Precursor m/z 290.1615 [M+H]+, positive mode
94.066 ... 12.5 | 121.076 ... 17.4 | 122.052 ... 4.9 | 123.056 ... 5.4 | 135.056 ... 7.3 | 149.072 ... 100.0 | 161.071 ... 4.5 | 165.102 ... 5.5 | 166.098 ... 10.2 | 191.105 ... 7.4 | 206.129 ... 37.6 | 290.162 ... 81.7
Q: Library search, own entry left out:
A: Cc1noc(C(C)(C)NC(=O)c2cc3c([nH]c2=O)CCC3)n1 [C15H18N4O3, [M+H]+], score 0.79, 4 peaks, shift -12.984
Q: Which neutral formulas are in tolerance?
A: C14H19N5O2 (+1.2 ppm), C9H22F3N5S (-2.0 ppm), C9H20ClN9 (+4.2 ppm), C12H24N3O3P (-4.5 ppm); 12 CHNOPSFCl formulas within 10 ppm
Q: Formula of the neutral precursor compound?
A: C14H19N5O2
Q: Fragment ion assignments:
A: 206.129 C11H16N3O+; 149.072 C8H9N2O+; 121.076 C7H9N2+
Q: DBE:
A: 8
Q: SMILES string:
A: n1oc(C)nc1C(C)(C)NC(=O)c1ccc(N(C)C)nc1
Q: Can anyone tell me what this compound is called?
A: 6-(dimethylamino)-N-[2-(5-methyl-1,2,4-oxadiazol-3-yl)propan-2-yl]pyridine-3-carboxamide
Q: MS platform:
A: Bruker timsTOF Pro 2
Q: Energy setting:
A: stepped 20/40/60 eV
Q: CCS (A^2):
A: 176.9
